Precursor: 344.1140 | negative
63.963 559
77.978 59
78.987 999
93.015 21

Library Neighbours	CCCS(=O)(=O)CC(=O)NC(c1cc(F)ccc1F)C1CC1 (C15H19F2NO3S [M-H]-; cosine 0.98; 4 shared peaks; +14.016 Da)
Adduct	[M-H]-
Formula	C16H21F2NO3S
Smiles	CCC(NC(=O)CS(=O)(=O)C1CCCC1)c1cc(F)ccc1F
Name	2-(cyclopentanesulfonyl)-N-[1-(2,5-difluorophenyl)propyl]acetamide
Instrument	Bruker timsTOF Pro 2
Collision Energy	60 eV
Ccs	178.3
